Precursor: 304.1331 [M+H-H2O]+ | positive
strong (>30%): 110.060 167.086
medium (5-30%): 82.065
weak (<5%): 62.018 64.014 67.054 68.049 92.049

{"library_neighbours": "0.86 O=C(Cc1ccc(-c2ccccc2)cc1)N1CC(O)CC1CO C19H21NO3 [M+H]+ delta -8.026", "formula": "C20H19NO3", "rdbe": "12", "smiles": "O=C(Cc1ccc(-c2ccccc2)cc1)NCC(O)c1ccoc1", "instrument": "Orbitrap ID-X", "collision_energy": "NCE 30%"}
